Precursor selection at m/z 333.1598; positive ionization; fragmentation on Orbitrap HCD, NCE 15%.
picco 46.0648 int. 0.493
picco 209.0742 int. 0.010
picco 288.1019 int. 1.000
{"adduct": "[M+H]+", "candidate_formulas": "C21H20N2O2 (+0.1 ppm), C8H19F3N8O3 (-2.1 ppm), C12H26ClFN2O5 (+3.3 ppm), C9H23F2N6O3P (-3.6 ppm), C11H26FN2O6P (+3.8 ppm); 25 CHNOPSFCl formulas within 5 ppm", "formula": "C21H20N2O2", "fragments": "288.1019 C19H14NO2+; 46.0648 C2H8N+", "smiles": "CN(C)C(=O)c1ccccc1NC(=O)Cc1cccc2ccccc12", "name": "N,N-dimethyl-2-[(1-naphthylacetyl)amino]benzamide"}
